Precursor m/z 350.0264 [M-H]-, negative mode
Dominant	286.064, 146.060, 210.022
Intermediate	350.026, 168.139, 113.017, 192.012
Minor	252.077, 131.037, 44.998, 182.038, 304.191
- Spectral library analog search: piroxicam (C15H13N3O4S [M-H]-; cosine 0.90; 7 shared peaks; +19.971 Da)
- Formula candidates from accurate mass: C13H9N3O9 (-0.6 ppm), C9H5F4N7O4 (-0.7 ppm), C16H12Cl2FN3O (-1.3 ppm), C14H13N3O4S2 (-3.1 ppm), C14H10F5NO2S (-4.5 ppm); 57 CHNOPSFCl formulas within 5 ppm
- Predicted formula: C14H13N3O4S2
- Precursor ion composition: C14H12N3O4S2-
- Assign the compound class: Organoheterocyclic compounds / Benzothiazines
- Functional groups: amide, sulfonamide, benzene ring, thiazole
- Connectivity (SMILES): Cc1cnc(NC(=O)C2=C(O)c3ccccc3S(=O)(=O)N2C)s1
- Chemical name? meloxicam
- Instrument: Orbitrap ID-X
- Collision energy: 20% (normalized)
